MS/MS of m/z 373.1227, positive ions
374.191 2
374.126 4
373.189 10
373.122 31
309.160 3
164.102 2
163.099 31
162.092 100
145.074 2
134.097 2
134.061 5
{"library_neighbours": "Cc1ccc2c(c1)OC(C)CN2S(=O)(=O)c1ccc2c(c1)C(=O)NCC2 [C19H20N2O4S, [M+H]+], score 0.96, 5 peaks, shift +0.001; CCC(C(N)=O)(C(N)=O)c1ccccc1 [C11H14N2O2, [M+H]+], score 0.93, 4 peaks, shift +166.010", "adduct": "[M+H]+", "formula": "C19H20N2O4S", "fragments": "162.092 C10H12NO+, 134.061 C8H8NO+", "smiles": "Cc1ccc2c(c1)N(S(=O)(=O)c1ccc3c(c1)C(=O)NCC3)CC(C)O2", "name": "7-[(2,6-dimethyl-3,4-dihydro-2H-1,4-benzoxazin-4-yl)sulfonyl]-1,2,3,4-tetrahydroisoquinolin-1-one", "instrument": "Bruker timsTOF Pro 2", "collision_energy": "20 eV", "ccs": "180.1"}
